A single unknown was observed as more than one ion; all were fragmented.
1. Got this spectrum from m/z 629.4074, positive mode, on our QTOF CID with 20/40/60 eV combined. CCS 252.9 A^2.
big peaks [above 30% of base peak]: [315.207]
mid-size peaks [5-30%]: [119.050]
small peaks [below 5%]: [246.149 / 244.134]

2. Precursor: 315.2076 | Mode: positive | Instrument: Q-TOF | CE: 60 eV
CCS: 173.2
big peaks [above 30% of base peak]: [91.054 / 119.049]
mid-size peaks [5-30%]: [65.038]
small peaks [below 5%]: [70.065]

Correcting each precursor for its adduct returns 314.2001 from 629.4074 as [2M+H]+, 314.2003 from 315.2076 as [M+H]+.
1. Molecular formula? C19H26N2O2
2. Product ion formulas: from the [M+H]+ precursor, 119.049 C8H7O+, 91.054 C7H7+, 65.038 C5H5+
3. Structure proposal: C1COCC12CCN(C(=O)c1cccc(CN3CCCC3)c1)C2
4. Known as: 7-{3-[(pyrrolidin-1-yl)methyl]benzoyl}-2-oxa-7-azaspiro[4.4]nonane
